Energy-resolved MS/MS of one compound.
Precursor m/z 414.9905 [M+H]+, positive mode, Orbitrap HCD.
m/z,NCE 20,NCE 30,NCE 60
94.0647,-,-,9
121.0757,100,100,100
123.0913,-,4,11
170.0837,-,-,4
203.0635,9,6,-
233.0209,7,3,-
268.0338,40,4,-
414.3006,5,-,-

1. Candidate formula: C15H14N2O4S4
2. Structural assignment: Cc1cccc(NS(=O)(=O)c2cccs2)c1NS(=O)(=O)c1cccs1
